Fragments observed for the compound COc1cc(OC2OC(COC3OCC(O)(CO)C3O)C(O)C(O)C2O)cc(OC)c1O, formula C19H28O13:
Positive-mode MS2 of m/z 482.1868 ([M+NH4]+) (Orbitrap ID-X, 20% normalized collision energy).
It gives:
115.039/52% C5H7O3+
133.050/61% C5H9O4+
150.076/12%
171.065/100% C8H11O4+
195.066/36% C10H11O4+
213.076/39% C10H13O5+
237.076/13% C12H13O5+
267.087/40% C13H15O6+
